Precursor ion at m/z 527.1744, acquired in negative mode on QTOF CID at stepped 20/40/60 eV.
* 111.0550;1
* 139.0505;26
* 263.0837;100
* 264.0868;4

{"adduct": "[2M-H]-", "neutral_mass": "264.0910", "formula": "C13H13FN2O3", "precursor_ion": "C26H25F2N4O6-", "smiles": "O=C1NC2(CC2)C(=O)NC1Cc1ccc(O)c(F)c1"}
